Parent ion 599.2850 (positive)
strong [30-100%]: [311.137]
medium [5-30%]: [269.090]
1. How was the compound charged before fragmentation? [2M+Na]+
2. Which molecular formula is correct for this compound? C16H20N2O3
3. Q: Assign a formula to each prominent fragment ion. 311.137 C16H20N2NaO3+; 269.090 C13H14N2NaO3+
4. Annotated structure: CC(C)OC(=O)CCNC(=O)Cc1c[nH]c2ccccc12
5. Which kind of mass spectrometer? Bruker timsTOF Pro 2
6. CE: stepped 20/40/60 eV
7. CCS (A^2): 246.9
